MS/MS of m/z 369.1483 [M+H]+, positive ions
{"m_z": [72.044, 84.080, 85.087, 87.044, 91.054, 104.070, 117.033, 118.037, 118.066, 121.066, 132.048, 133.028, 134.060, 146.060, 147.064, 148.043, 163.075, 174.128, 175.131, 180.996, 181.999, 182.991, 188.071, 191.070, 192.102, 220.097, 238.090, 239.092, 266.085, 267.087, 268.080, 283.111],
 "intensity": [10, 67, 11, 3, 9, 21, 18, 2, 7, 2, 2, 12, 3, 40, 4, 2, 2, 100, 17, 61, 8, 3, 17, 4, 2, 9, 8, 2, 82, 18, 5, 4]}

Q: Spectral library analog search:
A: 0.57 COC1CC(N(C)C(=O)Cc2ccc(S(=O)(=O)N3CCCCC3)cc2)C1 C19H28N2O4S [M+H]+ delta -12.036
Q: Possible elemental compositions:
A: C17H24N2O5S (+1.2 ppm), C8H24ClF2N8O2P (-1.7 ppm), C13H18ClFN10 (+5.9 ppm); 98 CHNOPSFCl formulas within 10 ppm
Q: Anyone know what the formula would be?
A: C17H24N2O5S
Q: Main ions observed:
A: 266.085 C13H16NO3S+, 180.996 C8H5O3S+, 146.060 C9H8NO+, 104.070 C4H10NO2+, 84.080 C5H10N+
Q: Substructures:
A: ester, amide, methoxy, sulfonamide, benzene ring, piperidine
Q: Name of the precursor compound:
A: methyl 3-{2-[4-(piperidine-1-sulfonyl)phenyl]acetamido}propanoate
Q: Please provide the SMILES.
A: COC(=O)CCNC(=O)Cc1ccc(S(=O)(=O)N2CCCCC2)cc1
Q: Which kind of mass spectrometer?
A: Bruker timsTOF Pro 2
Q: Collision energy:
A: 40 eV
Q: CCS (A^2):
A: 196.6
